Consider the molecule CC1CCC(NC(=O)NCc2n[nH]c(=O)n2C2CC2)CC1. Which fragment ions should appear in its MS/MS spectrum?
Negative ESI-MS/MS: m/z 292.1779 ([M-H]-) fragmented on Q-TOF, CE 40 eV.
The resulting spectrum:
153.078(100) C6H9N4O-, 124.051(49) C5H6N3O-, 155.118(10) C8H15N2O-, 137.108(4) C8H13N2-, 81.046(3) C4H5N2-, 137.058(3), 125.046(2) C4H5N4O-
CCS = 176.9
